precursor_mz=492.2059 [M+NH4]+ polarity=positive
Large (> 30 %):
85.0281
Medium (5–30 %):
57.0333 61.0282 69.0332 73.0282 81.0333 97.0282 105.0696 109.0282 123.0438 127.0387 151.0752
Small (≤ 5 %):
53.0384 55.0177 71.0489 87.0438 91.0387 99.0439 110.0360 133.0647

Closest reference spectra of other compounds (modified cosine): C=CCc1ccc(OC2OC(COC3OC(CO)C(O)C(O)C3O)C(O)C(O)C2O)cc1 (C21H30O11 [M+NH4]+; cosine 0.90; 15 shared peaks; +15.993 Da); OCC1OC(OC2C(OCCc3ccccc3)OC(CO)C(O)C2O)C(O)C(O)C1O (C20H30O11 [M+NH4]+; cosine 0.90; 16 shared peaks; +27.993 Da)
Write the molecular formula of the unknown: C21H30O12
Which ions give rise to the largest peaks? 97.0282 C5H5O2+, 85.0281 C4H5O2+, 69.0332 C4H5O+
Unsaturation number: 7
Chemical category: Carbohydrates and carbohydrate conjugates
What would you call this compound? 3,4-Dihydroxyallylbenzene 3,4-di-O-glucoside
Structure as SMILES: C=CCc1ccc(OC2OC(CO)C(O)C(O)C2O)c(OC2OC(CO)C(O)C(O)C2O)c1
Producer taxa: Piper retrofractum, Alpinia officinarum
Instrument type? Orbitrap ID-X
Collision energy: 60% (normalized)
